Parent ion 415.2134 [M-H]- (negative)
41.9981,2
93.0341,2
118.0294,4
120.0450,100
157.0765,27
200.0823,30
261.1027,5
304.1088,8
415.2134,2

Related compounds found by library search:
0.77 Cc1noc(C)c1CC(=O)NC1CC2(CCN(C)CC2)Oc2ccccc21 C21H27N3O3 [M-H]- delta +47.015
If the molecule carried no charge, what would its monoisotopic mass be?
416.2212
Predicted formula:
C25H28N4O2
Please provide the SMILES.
Cc1[nH]c(-c2ccccc2)nc1C(=O)NC1CC2(CCN(C)CC2)Oc2ccccc21
Which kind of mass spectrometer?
Orbitrap ID-X
Energy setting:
NCE 45%
